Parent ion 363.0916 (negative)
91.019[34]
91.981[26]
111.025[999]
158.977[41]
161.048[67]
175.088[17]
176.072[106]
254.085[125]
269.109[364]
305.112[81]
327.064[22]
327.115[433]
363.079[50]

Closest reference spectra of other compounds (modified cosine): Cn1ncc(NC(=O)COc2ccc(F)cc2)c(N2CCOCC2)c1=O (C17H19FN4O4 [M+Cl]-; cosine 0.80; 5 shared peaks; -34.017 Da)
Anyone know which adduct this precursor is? [M+Cl]-
Candidate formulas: C18H17FN2O3 (-0.4 ppm), C11H23ClFN4O2P (-2.8 ppm), C18H20ClF3 (+5.0 ppm); 30 CHNOPSFCl formulas within 5 ppm
So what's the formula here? C18H17FN2O3
What's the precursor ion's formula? C18H17ClFN2O3-
Fragment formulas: 327.115 C18H16FN2O3-; 269.109 C16H14FN2O-; 176.072 C10H10NO2-; 111.025 C6H4FO-; 91.019 C6H3O-
Tentative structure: CN1C(=O)CCc2cc(NC(=O)COc3ccc(F)cc3)ccc21
MS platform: Orbitrap ID-X, MSn scans merged into one pseudo-MS2
Collision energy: stepped or merged NCE 15/20/40/60
